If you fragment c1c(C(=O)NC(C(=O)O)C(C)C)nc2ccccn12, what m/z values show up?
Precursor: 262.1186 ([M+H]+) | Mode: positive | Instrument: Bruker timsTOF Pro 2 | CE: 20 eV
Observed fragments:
strong (>30%): 145.0406 [C8H5N2O+] 216.1140 [C12H14N3O+]
medium (5-30%): 163.0513 262.1192 [C13H16N3O3+]
weak (<5%): 198.1035 [C12H12N3+]
Ion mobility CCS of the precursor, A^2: 163.3
